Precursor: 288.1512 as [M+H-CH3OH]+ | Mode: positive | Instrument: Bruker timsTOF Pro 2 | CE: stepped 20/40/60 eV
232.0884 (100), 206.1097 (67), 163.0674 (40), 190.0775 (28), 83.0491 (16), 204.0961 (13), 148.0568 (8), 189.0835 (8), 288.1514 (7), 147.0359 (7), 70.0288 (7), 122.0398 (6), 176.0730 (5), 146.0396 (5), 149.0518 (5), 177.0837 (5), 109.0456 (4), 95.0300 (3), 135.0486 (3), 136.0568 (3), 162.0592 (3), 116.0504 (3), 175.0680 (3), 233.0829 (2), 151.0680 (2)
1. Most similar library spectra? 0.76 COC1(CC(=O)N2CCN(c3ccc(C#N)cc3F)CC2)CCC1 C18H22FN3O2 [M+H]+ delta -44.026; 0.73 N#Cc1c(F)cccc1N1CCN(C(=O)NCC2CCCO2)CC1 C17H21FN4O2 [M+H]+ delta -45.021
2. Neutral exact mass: 319.1696
3. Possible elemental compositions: C9H24ClF2N7O (+0.8 ppm), C17H22FN3O2 (+1.7 ppm), C15H27FNO3P (-3.5 ppm), C12H20F3N7 (-9.7 ppm); 21 CHNOPSFCl formulas within 10 ppm
4. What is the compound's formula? C17H22FN3O2
5. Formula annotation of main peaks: 232.0884 C12H11FN3O+, 206.1097 C11H13FN3+, 163.0674 C9H8FN2+
6. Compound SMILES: COC(C)(C)CC(=O)N1CCN(c2cccc(F)c2C#N)CC1
7. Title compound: 2-fluoro-6-[4-(3-methoxy-3-methylbutanoyl)piperazin-1-yl]benzonitrile
